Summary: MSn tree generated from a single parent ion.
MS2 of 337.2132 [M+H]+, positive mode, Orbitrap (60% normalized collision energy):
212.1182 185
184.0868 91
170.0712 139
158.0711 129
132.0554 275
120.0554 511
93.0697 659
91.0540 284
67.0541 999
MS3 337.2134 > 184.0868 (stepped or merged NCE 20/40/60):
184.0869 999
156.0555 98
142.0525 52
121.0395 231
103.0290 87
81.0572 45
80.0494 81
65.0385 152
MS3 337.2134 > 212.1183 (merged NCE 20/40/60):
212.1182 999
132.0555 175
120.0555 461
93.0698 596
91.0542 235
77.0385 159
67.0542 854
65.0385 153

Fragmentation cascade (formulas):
C19H25N6+ -(C8H15N3)-> C11H10N3+
C19H25N6+ -(C6H11N3)-> C13H14N3+
1. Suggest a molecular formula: C19H24N6
2. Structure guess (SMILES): CC(C)(C)c1cn(C2CC3CCC(C2)N3c2cccc(C#N)n2)nn1
